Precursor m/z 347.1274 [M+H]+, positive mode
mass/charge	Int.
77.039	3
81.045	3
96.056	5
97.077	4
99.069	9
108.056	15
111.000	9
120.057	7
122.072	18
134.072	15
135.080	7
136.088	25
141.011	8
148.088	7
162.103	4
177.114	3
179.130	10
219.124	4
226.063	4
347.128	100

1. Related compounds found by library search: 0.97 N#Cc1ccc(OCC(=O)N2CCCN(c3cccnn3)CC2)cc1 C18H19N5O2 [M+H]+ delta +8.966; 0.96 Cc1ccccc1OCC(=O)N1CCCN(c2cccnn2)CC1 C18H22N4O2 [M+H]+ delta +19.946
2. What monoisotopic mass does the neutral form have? 346.1197
3. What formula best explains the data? C17H19ClN4O2
4. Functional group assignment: amide; benzene ring; aryl chloride
5. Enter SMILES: O=C(COc1cccc(Cl)c1)N1CCCN(c2cccnn2)CC1
6. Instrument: Bruker timsTOF Pro 2
7. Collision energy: 20/40/60 eV combined
8. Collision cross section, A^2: 168.6
